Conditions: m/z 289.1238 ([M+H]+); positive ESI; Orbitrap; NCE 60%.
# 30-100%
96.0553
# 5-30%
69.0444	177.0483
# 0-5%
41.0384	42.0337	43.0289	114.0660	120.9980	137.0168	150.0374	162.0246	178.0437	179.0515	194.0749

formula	C13H16N6S
smiles	c1nn(C)nc1CNc1nc(C)nc2sc(CC)cc12
name	6-ethyl-2-methyl-N-[(2-methyl-2H-1,2,3-triazol-4-yl)methyl]thieno[2,3-d]pyrimidin-4-amine
